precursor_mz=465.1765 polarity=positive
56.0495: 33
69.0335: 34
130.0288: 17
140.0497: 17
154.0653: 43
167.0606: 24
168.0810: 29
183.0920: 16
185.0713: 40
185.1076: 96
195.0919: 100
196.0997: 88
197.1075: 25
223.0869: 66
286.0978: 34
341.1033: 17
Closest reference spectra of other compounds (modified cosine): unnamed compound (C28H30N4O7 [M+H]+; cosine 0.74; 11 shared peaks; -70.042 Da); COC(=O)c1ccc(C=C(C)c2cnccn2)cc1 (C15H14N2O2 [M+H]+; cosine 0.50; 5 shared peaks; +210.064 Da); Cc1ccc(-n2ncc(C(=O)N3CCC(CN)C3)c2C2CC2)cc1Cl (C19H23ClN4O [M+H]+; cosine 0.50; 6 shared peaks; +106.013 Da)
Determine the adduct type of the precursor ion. [M+H]+
Deduce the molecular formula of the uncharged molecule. C24H24N4O6
Number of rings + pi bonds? 15
Output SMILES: COC(=O)C(CC1(O)c2ccccc2N2C(=O)C(C)(C)N(O)C21)n1cnc2ccccc2c1=O
What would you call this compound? Tryptoquivaline R
Instrument: Orbitrap ID-X
Energy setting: 60% (normalized)
